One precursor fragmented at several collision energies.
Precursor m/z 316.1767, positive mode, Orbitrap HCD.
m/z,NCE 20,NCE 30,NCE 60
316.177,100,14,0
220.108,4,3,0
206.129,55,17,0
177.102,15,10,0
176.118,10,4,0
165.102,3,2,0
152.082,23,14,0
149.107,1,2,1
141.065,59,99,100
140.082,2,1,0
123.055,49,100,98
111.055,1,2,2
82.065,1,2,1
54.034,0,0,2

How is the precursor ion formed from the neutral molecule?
[M+H]+
Give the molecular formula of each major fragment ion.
206.129 C11H16N3O+; 177.102 C10H13N2O+; 152.082 C7H10N3O+; 123.055 C6H7N2O+
Best-fit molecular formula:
C16H21N5O2
In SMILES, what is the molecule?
Cc1ccc(OCC2CCN(C(=O)c3cc(C)nn3C)C2)nn1
Assigned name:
3-{[1-(1,3-dimethyl-1H-pyrazole-5-carbonyl)pyrrolidin-3-yl]methoxy}-6-methylpyridazine
